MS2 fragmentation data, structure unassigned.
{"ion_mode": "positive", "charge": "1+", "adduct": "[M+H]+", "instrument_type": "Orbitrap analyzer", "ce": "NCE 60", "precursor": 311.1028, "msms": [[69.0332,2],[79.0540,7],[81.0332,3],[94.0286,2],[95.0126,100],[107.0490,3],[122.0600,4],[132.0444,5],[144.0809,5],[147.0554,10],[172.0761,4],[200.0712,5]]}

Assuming [M+H]+, subtracting the adduct gives 311.1028 - 1.0073 = 310.0955 Da for the neutral.
Filtering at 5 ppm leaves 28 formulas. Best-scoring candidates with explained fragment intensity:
C17H14N2O4 +0.5 ppm, 100%
C14H15FN2O5 -3.1 ppm, 100%
C12H15ClN6O2 +3.3 ppm, 100%
C11H15N6O3P +3.9 ppm, 100%
Tied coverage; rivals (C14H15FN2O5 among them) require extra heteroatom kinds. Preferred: C17H14N2O4, +0.5 ppm, RDBE 12.
Main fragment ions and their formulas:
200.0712 C12H10NO2+, loss of C5H5NO2
172.0761 C11H10NO+, loss of C6H5NO3
147.0554 C8H7N2O+, loss of C9H8O3
144.0809 C10H10N+, loss of C7H5NO4
132.0444 C8H6NO+, loss of C9H9NO3
95.0126 C5H3O2+, loss of C12H12N2O2
The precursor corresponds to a C17H14N2O4 species with structure Cc1ccc(NC(=O)c2ccco2)cc1NC(=O)c1ccco1.
